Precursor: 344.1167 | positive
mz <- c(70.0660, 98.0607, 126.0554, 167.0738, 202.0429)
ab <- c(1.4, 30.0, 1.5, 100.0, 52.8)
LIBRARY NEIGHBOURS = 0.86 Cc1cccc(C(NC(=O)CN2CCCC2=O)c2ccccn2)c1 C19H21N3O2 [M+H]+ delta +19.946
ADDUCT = [M+H]+
NEUTRAL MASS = 343.1088
FORMULA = C18H18ClN3O2
SMILES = O=C(CN1CCCC1=O)NC(c1cccc(Cl)c1)c1ccccn1
NAME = N-[(3-chlorophenyl)(pyridin-2-yl)methyl]-2-(2-oxopyrrolidin-1-yl)acetamide
INSTRUMENT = Bruker timsTOF Pro 2
COLLISION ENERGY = 40 eV
CCS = 180.2
